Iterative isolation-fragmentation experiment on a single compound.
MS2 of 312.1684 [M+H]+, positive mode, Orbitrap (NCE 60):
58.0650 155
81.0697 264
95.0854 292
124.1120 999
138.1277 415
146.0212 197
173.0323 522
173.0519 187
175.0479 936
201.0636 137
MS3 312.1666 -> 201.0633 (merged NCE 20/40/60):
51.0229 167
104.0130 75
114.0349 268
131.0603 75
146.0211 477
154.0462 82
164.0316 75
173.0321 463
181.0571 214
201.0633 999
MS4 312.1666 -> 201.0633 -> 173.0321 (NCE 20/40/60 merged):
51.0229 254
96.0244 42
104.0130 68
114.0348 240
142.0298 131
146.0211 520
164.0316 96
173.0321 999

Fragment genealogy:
C16H21F3N3+ -(C7H13N)-> C9H8F3N2+ -(C2H4)-> C7H4F3N2+
{"formula": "C16H20F3N3", "smiles": "FC(F)(F)c1cc(N2CC(N3CC4CCCC4C3)C2)ccn1", "name": "4-(3-{octahydrocyclopenta[c]pyrrol-2-yl}azetidin-1-yl)-2-(trifluoromethyl)pyridine"}
